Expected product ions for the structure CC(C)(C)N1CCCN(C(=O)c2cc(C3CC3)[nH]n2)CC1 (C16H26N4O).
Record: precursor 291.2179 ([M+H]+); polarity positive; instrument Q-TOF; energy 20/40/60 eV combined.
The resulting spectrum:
235.1559 100
135.0558 99
291.2185 55
192.1137 28
77.0385 19
134.0718 8
164.0825 7
178.0978 6
Collision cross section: 172.2
